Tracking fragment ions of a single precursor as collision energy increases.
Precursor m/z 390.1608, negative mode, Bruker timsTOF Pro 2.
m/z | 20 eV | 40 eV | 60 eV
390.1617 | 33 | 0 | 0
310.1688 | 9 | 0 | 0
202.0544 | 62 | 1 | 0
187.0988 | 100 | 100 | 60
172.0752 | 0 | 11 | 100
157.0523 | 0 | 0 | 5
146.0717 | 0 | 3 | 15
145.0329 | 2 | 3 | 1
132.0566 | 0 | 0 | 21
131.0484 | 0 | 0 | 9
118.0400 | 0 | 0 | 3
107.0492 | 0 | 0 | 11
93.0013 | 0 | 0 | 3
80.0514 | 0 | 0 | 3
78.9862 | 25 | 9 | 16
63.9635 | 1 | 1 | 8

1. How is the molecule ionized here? [M-H]-
2. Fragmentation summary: 202.0544 C8H12NO3S-; 187.0988 C10H11N4-; 146.0717 C8H8N3-; 132.0566 C7H6N3-; 107.0492 C7H7O-; 78.9862 CH3O2S-
3. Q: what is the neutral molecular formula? C18H25N5O3S
4. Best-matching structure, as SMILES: Cc1cc(C)n(-c2ccc(NC(=O)N3CCCCC3CS(C)(=O)=O)cn2)n1
